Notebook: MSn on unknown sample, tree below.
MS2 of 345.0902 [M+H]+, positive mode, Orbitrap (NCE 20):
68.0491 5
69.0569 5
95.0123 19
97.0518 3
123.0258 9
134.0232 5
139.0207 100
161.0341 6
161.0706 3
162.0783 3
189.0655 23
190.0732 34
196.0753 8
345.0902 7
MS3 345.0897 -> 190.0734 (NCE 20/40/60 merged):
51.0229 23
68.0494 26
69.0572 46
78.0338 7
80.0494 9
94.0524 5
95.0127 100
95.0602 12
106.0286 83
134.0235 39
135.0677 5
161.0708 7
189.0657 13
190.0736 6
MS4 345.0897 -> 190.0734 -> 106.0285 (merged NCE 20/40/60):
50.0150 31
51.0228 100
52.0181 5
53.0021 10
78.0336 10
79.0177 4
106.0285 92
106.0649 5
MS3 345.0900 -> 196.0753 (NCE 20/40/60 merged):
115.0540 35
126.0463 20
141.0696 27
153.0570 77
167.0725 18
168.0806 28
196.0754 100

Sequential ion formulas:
C17H17N2O4S+ -(C7H7O2S)-> C10H10N2O2+ -(C4H6NO)-> C6H4NO+
1. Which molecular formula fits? C17H16N2O4S
2. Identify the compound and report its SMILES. c1(-c2ccco2)nc(S(=O)(=O)c2ccc(C)cc2)c(NC2CC2)o1
